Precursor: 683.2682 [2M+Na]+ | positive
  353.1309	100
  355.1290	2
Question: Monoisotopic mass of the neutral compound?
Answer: 330.1402
Question: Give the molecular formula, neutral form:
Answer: C18H22N2O2S
Question: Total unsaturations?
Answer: 9
Question: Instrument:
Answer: Bruker timsTOF Pro 2
Question: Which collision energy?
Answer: 20/40/60 eV combined
Question: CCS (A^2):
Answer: 255.5
